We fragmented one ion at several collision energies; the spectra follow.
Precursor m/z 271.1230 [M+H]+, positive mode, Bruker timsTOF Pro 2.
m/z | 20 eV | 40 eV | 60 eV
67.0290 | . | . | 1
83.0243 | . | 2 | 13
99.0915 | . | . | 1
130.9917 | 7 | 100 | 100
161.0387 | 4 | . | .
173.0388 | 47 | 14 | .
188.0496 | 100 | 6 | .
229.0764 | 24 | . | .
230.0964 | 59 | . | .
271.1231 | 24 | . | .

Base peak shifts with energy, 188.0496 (C6H10N3O2S+) first, then 130.9917 (C3H3N2O2S+) at the top of the ramp.
- Which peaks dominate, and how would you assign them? 230.0964 C9H16N3O2S+, 229.0764 C8H13N4O2S+, 188.0496 C6H10N3O2S+, 173.0388 C6H9N2O2S+, 130.9917 C3H3N2O2S+
- Elemental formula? C11H18N4O2S
- Molecular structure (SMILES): CCN(CCC#N)S(=O)(=O)c1cnn(C(C)C)c1
- Name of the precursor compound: N-(2-cyanoethyl)-N-ethyl-1-(propan-2-yl)-1H-pyrazole-4-sulfonamide
